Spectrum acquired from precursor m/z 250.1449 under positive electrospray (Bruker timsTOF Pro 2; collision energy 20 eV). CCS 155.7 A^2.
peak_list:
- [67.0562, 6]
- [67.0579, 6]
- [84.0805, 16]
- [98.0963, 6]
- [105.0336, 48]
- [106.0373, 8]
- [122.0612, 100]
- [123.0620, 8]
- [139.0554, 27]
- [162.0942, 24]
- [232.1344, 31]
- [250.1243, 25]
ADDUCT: [M+H]+
NEUTRAL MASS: 249.1365
FORMULA: C14H19NO3
FRAGMENTS: 232.1344 C14H18NO2+; 122.0612 C7H8NO+; 105.0336 C7H5O+; 98.0963 C6H12N+; 84.0805 C5H10N+; 67.0562 C5H7+
NEUTRAL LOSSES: H2O (water) to 232.1344
DIAGNOSTIC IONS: 105.0336 = benzoyl
SMILES: CC(C)(NC(=O)c1ccccc1)C(C)(C)C(=O)O
